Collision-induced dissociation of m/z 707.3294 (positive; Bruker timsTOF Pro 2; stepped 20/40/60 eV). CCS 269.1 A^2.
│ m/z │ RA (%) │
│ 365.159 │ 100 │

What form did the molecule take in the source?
[2M+Na]+
Provide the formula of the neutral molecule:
C18H22N4O3
Formula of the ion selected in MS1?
C36H44N8NaO6+
Annotate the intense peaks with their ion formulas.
365.159 C18H22N4NaO3+
